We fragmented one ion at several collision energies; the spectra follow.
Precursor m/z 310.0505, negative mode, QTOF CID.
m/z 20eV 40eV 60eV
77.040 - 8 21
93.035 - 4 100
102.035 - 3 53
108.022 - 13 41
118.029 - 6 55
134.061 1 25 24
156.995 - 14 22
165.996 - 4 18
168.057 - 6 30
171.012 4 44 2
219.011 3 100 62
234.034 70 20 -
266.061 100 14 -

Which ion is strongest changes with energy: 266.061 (C11H12N3O3S-) at the low end, 93.035 (C6H5O-) at the high end.
Ion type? [M-H]-. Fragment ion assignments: 266.061 C11H12N3O3S-, 234.034 C10H8N3O2S-, 171.012 C7H7O3S-, 165.996 C7H4NO2S-, 156.995 C6H5O3S-, 93.035 C6H5O-, 77.040 C6H5-. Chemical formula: C12H13N3O5S. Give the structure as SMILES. COc1ccccc1S(=O)(=O)Nc1cnn(C)c1C(=O)O.
